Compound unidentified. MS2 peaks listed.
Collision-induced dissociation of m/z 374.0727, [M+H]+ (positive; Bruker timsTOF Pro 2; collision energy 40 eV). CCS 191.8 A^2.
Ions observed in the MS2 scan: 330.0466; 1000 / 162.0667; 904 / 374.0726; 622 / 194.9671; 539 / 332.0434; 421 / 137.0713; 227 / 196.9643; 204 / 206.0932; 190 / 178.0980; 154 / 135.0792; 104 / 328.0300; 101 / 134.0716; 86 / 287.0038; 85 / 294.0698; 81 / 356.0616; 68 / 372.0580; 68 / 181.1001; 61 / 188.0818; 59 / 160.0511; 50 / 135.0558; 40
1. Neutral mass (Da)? 373.0652
2. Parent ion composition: C18H17ClN3O2S+
3. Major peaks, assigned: 330.0466 C16H13ClN3OS+, 206.0932 C10H12N3O2+, 194.9671 C9H4ClOS+, 162.0667 C8H8N3O+, 137.0713 C7H9N2O+
4. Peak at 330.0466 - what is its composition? C16H13ClN3OS+
5. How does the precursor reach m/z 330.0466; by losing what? C2H4O
6. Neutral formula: C18H16ClN3O2S
7. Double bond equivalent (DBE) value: 12
8. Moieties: amide; aniline nitrogen; benzene ring; pyridine; morpholine; thiophene; aryl chloride
9. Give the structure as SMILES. O=C(Nc1ccc(N2CCOCC2)nc1)c1sc2ccccc2c1Cl
